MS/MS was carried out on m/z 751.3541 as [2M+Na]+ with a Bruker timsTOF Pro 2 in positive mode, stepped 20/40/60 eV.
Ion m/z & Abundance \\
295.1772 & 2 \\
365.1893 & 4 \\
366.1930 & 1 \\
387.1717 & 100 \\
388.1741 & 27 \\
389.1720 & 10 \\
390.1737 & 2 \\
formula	C19H28N2O3S
